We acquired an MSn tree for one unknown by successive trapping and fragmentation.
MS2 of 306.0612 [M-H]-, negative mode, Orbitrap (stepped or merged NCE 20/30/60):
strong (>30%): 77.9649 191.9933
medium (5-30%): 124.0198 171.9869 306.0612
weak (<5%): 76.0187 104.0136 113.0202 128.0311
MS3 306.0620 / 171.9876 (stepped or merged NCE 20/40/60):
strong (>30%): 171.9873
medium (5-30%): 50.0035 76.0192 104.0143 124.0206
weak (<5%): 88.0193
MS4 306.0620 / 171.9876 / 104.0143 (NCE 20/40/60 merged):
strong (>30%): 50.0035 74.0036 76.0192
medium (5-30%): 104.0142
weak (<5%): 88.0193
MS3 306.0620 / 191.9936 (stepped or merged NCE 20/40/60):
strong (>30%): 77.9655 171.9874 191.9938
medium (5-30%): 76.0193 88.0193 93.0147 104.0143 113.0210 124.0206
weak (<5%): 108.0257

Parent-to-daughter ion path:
C12H14F2NO4S-, minus C6H11FO2 gives C6H3FNO2S-
C12H14F2NO4S-, minus C6H10O2 gives C6H4F2NO2S-
1. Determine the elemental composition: C12H15F2NO4S
2. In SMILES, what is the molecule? CCC(C)(CNS(=O)(=O)c1ccc(F)cc1F)C(=O)O
